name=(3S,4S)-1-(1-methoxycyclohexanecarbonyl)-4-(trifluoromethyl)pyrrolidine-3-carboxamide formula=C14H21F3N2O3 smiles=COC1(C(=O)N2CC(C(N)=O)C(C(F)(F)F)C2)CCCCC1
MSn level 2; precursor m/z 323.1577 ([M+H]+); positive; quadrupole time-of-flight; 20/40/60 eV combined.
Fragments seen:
MZ <- c(113.0964, 81.0703, 109.0650, 291.1318, 183.0743, 79.0547, 166.0478, 138.0528, 77.0390, 209.0535, 323.1581)
y <- c(100, 66, 52, 27, 24, 19, 14, 5, 4, 3, 2)
